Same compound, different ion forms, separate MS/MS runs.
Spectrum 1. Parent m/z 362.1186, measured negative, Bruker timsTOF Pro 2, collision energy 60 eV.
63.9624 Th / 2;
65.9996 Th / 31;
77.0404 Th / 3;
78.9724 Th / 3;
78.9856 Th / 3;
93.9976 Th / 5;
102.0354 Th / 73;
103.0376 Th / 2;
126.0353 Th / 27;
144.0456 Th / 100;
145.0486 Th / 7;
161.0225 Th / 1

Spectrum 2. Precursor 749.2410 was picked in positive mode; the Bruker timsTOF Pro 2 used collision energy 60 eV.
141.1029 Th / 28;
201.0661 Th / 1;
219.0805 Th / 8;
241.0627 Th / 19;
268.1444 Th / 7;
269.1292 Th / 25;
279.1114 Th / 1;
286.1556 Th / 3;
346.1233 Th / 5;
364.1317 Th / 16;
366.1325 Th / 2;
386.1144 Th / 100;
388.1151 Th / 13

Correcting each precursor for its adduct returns 363.1259 from 362.1186 as [M-H]-; 363.1259 from 749.2410 as [2M+Na]+.
1. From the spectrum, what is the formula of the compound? C17H21N3O4S
2. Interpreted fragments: from the [M-H]- precursor, 144.0456 C9H6NO-; 126.0353 C9H4N-; 93.9976 CH4NO2S-; 77.0404 C6H5-; 65.9996 C3NO-
3. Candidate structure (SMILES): CS(=O)(=O)NCC1CCCCN1C(=O)c1cc(-c2ccccc2)on1
